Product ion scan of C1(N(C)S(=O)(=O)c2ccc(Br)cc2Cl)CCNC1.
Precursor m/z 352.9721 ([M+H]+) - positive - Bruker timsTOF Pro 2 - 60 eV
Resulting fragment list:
**Intense** 70.065 [C4H8N+]
**Moderate** 68.049 [C4H6N+] 71.062 [C3H7N2+] 99.094 190.906 204.905 254.863
Collision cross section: 166.9
